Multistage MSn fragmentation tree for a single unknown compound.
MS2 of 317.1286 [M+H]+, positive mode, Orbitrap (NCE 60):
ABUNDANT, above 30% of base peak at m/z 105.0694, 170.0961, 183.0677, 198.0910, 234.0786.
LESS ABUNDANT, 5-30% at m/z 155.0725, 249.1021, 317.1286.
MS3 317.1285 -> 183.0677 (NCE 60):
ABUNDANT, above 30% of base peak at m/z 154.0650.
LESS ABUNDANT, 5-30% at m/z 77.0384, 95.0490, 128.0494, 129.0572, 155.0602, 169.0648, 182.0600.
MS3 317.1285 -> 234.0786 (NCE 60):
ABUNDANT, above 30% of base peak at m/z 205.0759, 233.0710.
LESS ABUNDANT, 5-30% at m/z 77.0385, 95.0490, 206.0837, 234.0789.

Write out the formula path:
C20H17N2O2+ -(C5H7O)-> C15H10N2O+
{"formula": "C20H16N2O2", "smiles": "Cc1ccc(-n2c(-c3ccco3)nc3ccccc3c2=O)c(C)c1"}
